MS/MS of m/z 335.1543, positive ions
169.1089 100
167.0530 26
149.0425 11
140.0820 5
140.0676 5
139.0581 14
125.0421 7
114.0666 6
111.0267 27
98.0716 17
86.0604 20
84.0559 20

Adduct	[M+H]+
Neutral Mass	334.1463
Candidate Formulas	C16H22N4O2S (+2.0 ppm), C10H22ClF3N6O (-7.6 ppm), C8H21ClF2N8O2 (+7.8 ppm), C16H19FN4O3 (+8.7 ppm); 53 CHNOPSFCl formulas within 10 ppm
Formula	C16H22N4O2S
Groups	amide, morpholine, thiophene
Smiles	Cc1ccc(CCCC(=O)N2CCOC(c3nncn3C)C2)s1
Name	1-[2-(4-methyl-4H-1,2,4-triazol-3-yl)morpholin-4-yl]-4-(5-methylthiophen-2-yl)butan-1-one
Instrument	Bruker timsTOF Pro 2
Collision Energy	40 eV
Ccs	172.8
